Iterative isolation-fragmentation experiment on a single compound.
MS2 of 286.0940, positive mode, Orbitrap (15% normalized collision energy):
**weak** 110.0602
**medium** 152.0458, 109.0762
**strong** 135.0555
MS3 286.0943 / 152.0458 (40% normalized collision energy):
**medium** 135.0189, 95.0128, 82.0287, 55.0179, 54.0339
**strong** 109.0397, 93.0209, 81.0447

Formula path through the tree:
C13H12N5O3+, minus C7H6N2O gives C6H6N3O2+
adduct	[M+H]+
formula	C13H11N5O3
smiles	N(Cc1ccccn1)C(=O)Nc1nnc(-c2ccco2)o1
